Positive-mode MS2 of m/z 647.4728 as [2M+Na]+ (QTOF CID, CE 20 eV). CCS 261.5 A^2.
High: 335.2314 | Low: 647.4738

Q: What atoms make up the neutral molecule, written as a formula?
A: C17H32N2O3
Q: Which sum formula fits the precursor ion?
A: C34H64N4NaO6+
Q: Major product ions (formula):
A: 335.2314 C17H32N2NaO3+
